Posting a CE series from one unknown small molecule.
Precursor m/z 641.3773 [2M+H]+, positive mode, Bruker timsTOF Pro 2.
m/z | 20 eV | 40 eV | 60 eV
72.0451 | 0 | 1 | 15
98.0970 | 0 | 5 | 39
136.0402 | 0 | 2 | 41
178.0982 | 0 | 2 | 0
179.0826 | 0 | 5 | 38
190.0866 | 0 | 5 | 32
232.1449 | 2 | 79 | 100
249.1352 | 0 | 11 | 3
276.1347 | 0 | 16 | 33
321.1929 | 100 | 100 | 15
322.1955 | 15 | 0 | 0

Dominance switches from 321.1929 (C16H25N4O3+) to 232.1449 (C13H18N3O+) across the collision energy range.
- Molecular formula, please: C16H24N4O3
- Resolved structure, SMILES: CN(C)C(=O)N1CCN(C(=O)c2ccn(C)c(=O)c2)C(C)(C)C1
